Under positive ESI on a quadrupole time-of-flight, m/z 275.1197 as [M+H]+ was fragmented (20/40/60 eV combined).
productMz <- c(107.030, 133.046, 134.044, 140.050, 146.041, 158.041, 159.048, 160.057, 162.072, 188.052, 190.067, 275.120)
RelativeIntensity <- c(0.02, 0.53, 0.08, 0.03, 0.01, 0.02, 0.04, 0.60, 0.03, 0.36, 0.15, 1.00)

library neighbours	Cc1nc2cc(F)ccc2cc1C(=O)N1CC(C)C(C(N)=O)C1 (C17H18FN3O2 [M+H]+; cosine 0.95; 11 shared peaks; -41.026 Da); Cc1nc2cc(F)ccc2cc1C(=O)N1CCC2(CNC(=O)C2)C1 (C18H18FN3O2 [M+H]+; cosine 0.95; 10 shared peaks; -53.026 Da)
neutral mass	274.1118
formula	C15H15FN2O2
fragments	190.067 C11H9FNO+, 188.052 C11H7FNO+, 160.057 C10H7FN+
groups	amide; alcohol; benzene ring; pyridine; pyrrolidine; aryl fluoride
smiles	Cc1nc2cc(F)ccc2cc1C(=O)N1CCC(O)C1
